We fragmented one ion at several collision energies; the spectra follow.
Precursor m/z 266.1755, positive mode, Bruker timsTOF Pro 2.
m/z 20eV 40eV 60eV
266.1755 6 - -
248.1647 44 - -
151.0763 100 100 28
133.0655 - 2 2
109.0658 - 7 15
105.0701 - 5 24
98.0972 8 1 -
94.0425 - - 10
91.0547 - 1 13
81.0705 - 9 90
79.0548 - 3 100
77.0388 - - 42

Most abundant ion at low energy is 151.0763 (C9H11O2+); at high energy it is 79.0548 (C6H7+).
ADDUCT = [M+H]+
FRAGMENTS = 248.1647 C15H22NO2+, 151.0763 C9H11O2+, 109.0658 C7H9O+, 105.0701 C8H9+, 91.0547 C7H7+, 81.0705 C6H9+, 79.0548 C6H7+, 77.0388 C6H5+
FORMULA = C15H23NO3
NAME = N-[(1-hydroxycyclobutyl)methyl]-N,2-dimethyl-5-(propan-2-yl)furan-3-carboxamide
SMILES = Cc1oc(C(C)C)cc1C(=O)N(C)CC1(O)CCC1
